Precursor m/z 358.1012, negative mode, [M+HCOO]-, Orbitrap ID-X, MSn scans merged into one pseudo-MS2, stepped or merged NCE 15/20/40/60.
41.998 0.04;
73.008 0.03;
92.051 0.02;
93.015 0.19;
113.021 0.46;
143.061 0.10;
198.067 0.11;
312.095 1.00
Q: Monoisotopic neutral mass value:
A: 313.1027
Q: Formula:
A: C17H13F2N3O
Q: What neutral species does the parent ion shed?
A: CH2O2 (formic acid from the adduct) to 312.095
Q: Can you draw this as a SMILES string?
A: O=C(NCc1ccc(-n2ccnc2)cc1)c1ccc(F)c(F)c1
Q: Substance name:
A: 3,4-DIFLUORO-N-{[4-(1H-IMIDAZOL-1-YL)PHENYL]METHYL}BENZAMIDE
